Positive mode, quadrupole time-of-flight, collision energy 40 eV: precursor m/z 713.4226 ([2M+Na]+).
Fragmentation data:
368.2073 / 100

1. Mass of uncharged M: 345.2165
2. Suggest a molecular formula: C18H27N5O2
